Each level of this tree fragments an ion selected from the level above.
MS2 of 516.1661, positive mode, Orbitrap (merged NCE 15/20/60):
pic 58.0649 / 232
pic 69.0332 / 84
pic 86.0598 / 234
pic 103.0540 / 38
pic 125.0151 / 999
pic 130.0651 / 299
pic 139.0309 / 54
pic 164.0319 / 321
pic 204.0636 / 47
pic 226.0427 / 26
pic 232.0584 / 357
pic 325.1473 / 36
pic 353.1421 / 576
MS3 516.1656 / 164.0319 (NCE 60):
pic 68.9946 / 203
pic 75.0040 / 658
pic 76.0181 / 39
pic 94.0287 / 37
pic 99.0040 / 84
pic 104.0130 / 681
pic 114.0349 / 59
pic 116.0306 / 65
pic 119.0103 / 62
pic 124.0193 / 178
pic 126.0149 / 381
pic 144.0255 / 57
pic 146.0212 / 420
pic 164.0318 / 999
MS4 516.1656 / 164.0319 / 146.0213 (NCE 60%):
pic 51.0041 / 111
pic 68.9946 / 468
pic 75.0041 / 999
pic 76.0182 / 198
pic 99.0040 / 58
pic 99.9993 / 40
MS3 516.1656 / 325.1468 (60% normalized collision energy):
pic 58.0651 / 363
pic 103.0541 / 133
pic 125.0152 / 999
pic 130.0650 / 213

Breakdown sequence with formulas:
C27H26ClF3N3O2+, minus C21H21ClN2O gives C6H5F3NO+, minus H2O gives C6H3F3N+
C27H26ClF3N3O2+, minus C7H4F3NO2 gives C20H22ClN2+
{"adduct": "[M+H]+", "formula": "C27H25ClF3N3O2", "smiles": "CC(NC(=O)C(C)(C)Oc1ccc(C(F)(F)F)cn1)C(Cc1ccc(Cl)cc1)c1cccc(C#N)c1"}
